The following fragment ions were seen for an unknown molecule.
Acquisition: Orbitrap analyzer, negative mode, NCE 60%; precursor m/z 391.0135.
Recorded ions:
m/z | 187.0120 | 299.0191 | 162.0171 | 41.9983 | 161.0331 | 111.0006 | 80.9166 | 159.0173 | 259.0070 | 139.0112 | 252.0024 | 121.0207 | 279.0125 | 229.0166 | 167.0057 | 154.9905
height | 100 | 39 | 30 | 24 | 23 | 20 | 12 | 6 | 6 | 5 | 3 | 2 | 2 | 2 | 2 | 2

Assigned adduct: [M-H]-. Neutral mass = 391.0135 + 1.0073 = 392.0208 Da.
There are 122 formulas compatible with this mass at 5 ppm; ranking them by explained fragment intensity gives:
C16H10FN2O7P -0.5 ppm, 96%
C13H8F4N4O4S +1.4 ppm, 96%
C15H12ClF3N2O3S -0.4 ppm, 95%
In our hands C15H12ClF3N2O3S and C16H10FN2O7P covered the product ions equally; we went with C15H12ClF3N2O3S (-0.4 ppm, RDBE 9).
So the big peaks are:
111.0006 C6H4Cl-, loss of C9H7F3N2O3S
41.9983 CNO-, loss of C14H11ClF3NO2S; cyanate
Suggested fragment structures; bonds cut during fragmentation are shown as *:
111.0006 *c1ccc(Cl)cc1
Which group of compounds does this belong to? Benzenoids > Benzene and substituted derivatives > Benzoic acids and derivatives
The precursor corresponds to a C15H12ClF3N2O3S species with structure O=C(NCCS(=O)(=O)c1ccc(C(F)(F)F)cn1)c1ccc(Cl)cc1.
